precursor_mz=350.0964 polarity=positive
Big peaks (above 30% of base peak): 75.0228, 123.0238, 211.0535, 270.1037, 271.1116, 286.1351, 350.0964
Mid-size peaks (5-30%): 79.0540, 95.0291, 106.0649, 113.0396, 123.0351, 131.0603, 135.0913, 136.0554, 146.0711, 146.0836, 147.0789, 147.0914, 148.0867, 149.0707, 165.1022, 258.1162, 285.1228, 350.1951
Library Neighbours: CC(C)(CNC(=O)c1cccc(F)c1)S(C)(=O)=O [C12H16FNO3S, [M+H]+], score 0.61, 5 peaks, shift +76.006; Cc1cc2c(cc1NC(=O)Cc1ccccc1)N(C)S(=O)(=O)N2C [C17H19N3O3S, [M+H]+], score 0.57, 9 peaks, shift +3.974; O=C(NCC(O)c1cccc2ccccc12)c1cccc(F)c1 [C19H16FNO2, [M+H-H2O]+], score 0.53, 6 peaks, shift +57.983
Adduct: [M+H]+
Formula: C16H16FN3O3S
Smiles: Cc1cc2c(cc1NC(=O)c1cccc(F)c1)N(C)S(=O)(=O)N2C
Instrument: Orbitrap ID-X, MSn scans merged into one pseudo-MS2
Collision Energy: stepped or merged NCE 20/30/40/60
